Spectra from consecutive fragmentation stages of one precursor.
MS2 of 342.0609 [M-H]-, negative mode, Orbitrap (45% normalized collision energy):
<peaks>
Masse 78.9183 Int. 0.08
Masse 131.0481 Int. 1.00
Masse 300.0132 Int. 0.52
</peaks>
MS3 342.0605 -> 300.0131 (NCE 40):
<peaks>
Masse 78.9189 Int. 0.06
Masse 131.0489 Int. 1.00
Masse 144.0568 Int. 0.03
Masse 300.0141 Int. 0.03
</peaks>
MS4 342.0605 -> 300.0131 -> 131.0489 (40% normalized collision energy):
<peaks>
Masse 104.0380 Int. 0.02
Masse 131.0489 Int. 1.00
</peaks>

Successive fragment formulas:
C17H17BrN3- -(C3H6)-> C14H11BrN3- -(C7H6Br)-> C7H5N3-
FORMULA	C17H18BrN3
SMILES	CC(C)n1c(NCc2ccc(Br)cc2)nc2ccccc21
NAME	N-[(4-BROMOPHENYL)METHYL]-1-(PROPAN-2-YL)-1H-1,3-BENZODIAZOL-2-AMINE
